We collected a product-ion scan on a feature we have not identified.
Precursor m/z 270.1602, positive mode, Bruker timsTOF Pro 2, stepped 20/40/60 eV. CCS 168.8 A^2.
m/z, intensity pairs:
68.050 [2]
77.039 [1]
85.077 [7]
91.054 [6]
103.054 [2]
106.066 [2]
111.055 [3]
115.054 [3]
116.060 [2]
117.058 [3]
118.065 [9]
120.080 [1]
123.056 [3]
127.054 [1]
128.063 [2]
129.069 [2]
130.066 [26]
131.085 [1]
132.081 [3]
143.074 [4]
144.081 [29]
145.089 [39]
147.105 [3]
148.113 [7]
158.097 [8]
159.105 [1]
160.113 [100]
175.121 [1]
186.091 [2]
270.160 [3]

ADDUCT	[M+H]+
FORMULA	C16H19N3O
SMILES	C1(c2noc(CNc3cccc4c3CCCC4)n2)CC1
NAME	N-[(3-cyclopropyl-1,2,4-oxadiazol-5-yl)methyl]-5,6,7,8-tetrahydronaphthalen-1-amine
